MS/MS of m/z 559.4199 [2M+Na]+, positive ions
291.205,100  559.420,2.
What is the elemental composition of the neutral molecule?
C15H28N2O2
What's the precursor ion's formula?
C30H56N4NaO4+
Instrument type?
Bruker timsTOF Pro 2
Collision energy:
stepped 20/40/60 eV
CCS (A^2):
250.1
